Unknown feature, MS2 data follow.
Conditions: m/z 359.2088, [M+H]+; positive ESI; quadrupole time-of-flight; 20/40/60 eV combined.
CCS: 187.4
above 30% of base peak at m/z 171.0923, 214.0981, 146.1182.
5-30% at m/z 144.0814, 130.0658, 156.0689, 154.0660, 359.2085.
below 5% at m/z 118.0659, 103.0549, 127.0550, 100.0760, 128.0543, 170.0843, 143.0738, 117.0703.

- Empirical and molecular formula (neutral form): C19H26N4O3
- Report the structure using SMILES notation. CCOCC1CN(C(=O)NCc2ccccc2-n2ccc(C)n2)CCO1
